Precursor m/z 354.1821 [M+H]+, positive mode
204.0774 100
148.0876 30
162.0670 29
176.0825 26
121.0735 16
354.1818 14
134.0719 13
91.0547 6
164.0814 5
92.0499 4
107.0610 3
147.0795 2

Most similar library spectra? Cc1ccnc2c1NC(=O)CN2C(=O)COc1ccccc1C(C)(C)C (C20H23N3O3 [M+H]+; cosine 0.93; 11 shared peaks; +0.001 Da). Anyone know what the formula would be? C20H23N3O3. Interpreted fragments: 204.0774 C10H10N3O2+; 176.0825 C9H10N3O+; 162.0670 C8H8N3O+; 148.0876 C8H10N3+; 134.0719 C7H8N3+. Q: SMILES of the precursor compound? CCC(C)c1ccccc1OCC(=O)N1CC(=O)Nc2c(C)ccnc21. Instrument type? Bruker timsTOF Pro 2. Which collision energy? 20/40/60 eV combined. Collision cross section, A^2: 187.1.
